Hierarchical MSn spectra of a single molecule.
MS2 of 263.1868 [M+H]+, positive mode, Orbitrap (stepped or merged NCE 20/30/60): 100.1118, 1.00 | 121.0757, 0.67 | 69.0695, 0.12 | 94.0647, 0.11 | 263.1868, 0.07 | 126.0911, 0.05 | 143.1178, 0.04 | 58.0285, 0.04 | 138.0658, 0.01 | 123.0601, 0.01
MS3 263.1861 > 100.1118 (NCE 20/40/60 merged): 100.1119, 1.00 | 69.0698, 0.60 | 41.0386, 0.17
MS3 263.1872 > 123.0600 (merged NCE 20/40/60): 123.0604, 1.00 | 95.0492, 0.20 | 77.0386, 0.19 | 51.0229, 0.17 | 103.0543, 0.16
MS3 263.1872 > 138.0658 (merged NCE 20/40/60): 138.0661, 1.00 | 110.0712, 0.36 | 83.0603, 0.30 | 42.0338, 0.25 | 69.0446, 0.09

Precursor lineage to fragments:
C14H23N4O+ -(C8H9N3O)-> C6H14N+
C14H23N4O+ -(C8H15N)-> C6H8N3O+
{"formula": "C14H22N4O", "smiles": "CN(C(=O)NC1CCc2cn[nH]c2C1)C1CCCC1"}
